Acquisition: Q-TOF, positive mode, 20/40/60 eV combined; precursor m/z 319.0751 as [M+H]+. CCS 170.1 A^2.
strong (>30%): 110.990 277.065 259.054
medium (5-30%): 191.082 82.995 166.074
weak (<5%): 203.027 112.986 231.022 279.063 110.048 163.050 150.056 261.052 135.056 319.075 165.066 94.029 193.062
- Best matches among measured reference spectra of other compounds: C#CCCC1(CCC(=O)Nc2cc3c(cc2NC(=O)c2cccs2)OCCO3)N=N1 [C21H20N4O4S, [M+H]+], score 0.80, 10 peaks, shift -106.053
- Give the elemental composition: C15H14N2O4S
- Which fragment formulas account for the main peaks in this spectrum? 277.065 C13H13N2O3S+; 259.054 C13H11N2O2S+; 231.022 C11H7N2O2S+; 203.027 C10H7N2OS+; 191.082 C10H11N2O2+; 166.074 C8H10N2O2+; 110.990 C5H3OS+; 82.995 C4H3S+
- What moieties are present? amide; benzene ring; thiophene
- Candidate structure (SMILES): CC(=O)Nc1cc2c(cc1NC(=O)c1cccs1)OCCO2
- Proper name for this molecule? N-(7-acetamido-2,3-dihydro-1,4-benzodioxin-6-yl)thiophene-2-carboxamide
